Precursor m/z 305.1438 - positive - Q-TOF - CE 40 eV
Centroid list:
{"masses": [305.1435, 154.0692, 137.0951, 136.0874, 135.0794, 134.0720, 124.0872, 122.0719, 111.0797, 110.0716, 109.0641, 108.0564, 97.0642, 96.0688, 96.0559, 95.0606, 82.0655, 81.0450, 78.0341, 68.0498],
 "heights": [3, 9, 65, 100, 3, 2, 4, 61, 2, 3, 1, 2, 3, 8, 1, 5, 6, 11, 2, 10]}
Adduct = [M+H]+
Candidate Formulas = C15H20N4OS (+2.4 ppm), C9H22F2N4O3S (-5.1 ppm), C8H21FN4O7 (-9.5 ppm); 32 CHNOPSFCl formulas within 10 ppm
Formula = C15H20N4OS
Rdbe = 8
Smiles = CC1CCc2c(sc(=O)n2Cc2nnc(C3CC3)n2C)C1
